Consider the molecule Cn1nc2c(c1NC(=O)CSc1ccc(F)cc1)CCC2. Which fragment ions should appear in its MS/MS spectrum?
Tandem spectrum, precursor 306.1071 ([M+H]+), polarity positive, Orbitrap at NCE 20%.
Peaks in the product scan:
138.1021 [12]
306.1070 [100]
